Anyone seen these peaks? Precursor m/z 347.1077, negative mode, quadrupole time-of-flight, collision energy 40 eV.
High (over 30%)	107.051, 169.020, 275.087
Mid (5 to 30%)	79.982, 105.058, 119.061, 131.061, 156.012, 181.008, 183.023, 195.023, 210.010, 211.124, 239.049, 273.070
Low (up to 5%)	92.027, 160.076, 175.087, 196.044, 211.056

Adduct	[M-H]-
Neutral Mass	348.1144
Formula	C17H20N2O4S
Smiles	Cc1cccc(OC(C)C(=O)NCc2cccc(S(N)(=O)=O)c2)c1
